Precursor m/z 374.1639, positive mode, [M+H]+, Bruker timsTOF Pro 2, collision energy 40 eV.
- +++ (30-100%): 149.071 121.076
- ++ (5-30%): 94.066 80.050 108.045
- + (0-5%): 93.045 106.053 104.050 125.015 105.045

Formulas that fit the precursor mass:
C13H24ClN9S (+0.6 ppm), C12H26Cl2FN7O (+1.7 ppm), C16H17F2N9 (-2.3 ppm), C20H24ClN3O2 (+2.5 ppm), C18H23ClF3N3 (+9.0 ppm); 74 CHNOPSFCl formulas within 10 ppm
What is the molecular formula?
C20H24ClN3O2
Structural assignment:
Cn1cc(C(=O)NCC2(c3cccc(Cl)c3)CCOCC2)c(C2CC2)n1
What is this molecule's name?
N-{[4-(3-chlorophenyl)oxan-4-yl]methyl}-3-cyclopropyl-1-methyl-1H-pyrazole-4-carboxamide
